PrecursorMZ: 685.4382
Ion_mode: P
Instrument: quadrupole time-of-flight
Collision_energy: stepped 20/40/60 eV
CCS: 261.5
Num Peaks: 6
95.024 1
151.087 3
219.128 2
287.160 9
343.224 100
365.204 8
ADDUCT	[2M+H]+
FORMULA	C18H26N6O
FRAGMENTS	343.224 C18H27N6O+; 287.160 C14H19N6O+; 151.087 C8H11N2O+
GROUPS	amide, piperidine, pyrazole
SMILES	CC(C)(C)n1cc(C(=O)N2CCCC(c3nnc4n3CCC4)C2)cn1
NAME	1-(1-tert-butyl-1H-pyrazole-4-carbonyl)-3-{5H,6H,7H-pyrrolo[2,1-c][1,2,4]triazol-3-yl}piperidine
